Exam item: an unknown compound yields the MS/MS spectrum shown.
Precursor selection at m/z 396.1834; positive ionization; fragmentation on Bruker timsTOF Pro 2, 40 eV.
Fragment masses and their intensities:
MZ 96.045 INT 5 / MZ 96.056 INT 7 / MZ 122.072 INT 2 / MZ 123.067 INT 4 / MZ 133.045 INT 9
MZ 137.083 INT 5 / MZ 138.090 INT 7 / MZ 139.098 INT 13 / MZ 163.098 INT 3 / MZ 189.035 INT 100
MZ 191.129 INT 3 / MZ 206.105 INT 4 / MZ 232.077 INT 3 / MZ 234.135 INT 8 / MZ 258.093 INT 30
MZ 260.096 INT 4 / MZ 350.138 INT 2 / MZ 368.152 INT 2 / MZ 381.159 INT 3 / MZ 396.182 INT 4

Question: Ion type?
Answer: [M+H]+
Question: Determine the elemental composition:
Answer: C21H22FN5O2
Question: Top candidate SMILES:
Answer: C(c1nccc(N)n1)N(C)C1CCN(C(=O)c2ccc(-c3ccc(F)cc3)o2)C1
